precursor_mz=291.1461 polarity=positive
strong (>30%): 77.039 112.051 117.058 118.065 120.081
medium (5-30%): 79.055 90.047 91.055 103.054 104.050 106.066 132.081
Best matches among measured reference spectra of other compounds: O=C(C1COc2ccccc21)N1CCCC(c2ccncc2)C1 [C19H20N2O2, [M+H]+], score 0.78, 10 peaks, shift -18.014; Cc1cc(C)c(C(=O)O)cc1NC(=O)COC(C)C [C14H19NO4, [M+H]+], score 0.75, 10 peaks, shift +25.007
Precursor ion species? [M+H]+
Which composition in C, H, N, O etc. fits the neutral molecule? C14H18N4O3
Identify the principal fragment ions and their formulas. 120.081 C8H10N+, 118.065 C8H8N+, 117.058 C8H7N+, 112.051 C4H6N3O+, 77.039 C6H5+
What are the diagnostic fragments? 77.039 = phenyl
Translate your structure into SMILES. C(=O)(Cn1ncn(C)c1=O)N(CCOC)c1ccccc1
Which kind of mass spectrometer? Bruker timsTOF Pro 2
Which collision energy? 60 eV
CCS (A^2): 164.4
